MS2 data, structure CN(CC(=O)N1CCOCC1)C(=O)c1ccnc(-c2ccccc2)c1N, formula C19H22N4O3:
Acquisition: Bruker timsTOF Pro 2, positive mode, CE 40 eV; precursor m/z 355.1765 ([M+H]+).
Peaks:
142.065, 18; 154.067, 18; 159.115, 11; 161.095, 18; 169.077, 36; 197.071, 100; 213.128, 12; 355.179, 45
Collision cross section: 189.1
